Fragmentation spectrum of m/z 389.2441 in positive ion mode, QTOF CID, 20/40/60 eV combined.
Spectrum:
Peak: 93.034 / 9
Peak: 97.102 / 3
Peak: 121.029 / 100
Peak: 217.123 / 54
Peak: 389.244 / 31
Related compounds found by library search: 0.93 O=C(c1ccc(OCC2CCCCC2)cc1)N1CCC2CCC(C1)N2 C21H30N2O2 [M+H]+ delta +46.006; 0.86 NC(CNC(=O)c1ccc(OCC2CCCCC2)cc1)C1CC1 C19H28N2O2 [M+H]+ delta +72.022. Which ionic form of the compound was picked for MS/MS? [M+H]+. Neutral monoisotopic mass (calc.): 388.2362. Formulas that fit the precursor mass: C19H33FN2O5 (-1.4 ppm), C15H29F5N6 (-1.4 ppm), C22H32N2O4 (+1.6 ppm), C21H35F2O2P (+6.6 ppm); 44 CHNOPSFCl formulas within 10 ppm. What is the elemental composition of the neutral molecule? C22H32N2O4. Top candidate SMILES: CN(CC(=O)O)C1CCN(C(=O)c2ccc(OCC3CCCCC3)cc2)CC1. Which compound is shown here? 2-({1-[4-(cyclohexylmethoxy)benzoyl]piperidin-4-yl}(methyl)amino)acetic acid.
